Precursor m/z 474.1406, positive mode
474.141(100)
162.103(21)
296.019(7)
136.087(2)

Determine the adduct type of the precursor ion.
[M+H]+
Elemental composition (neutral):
C22H21F2N5O3S
Which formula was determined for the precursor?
C22H22F2N5O3S+
Identify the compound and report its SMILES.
O=S(=O)(Nc1cccc(C(=O)N2CCCC(c3ccnc(N)n3)C2)c1)c1ccc(F)c(F)c1
Instrument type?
Orbitrap ID-X
Which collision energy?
20% (normalized)
